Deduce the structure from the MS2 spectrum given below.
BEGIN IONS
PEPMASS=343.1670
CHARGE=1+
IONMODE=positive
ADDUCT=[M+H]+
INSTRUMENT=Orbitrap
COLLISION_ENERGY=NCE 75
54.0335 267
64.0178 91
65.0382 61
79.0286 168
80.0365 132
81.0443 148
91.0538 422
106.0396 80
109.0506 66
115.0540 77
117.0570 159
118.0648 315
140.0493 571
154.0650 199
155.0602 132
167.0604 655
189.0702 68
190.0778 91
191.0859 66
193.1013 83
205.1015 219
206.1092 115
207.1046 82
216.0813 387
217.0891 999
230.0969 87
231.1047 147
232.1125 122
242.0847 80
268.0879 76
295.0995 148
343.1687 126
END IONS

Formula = C20H18N6
Smiles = Cc1ccc(-c2nc3c(N)nnc(N)c3nc2-c2ccc(C)cc2)cc1
